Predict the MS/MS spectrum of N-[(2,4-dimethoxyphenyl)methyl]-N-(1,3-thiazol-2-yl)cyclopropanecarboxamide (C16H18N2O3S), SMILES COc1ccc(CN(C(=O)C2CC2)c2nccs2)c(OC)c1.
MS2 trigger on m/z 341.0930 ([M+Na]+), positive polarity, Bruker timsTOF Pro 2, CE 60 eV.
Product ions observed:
- High (above 30% of base peak): 91.055 [C7H7+] / 121.066 [C8H9O+]
- Mid (5-30%): 77.039 [C6H5+] / 78.046 [C6H6+] / 106.042 [C7H6O+] / 151.076 [C9H11O2+]
- Low (below 5%): 65.039
CCS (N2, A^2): 180.3
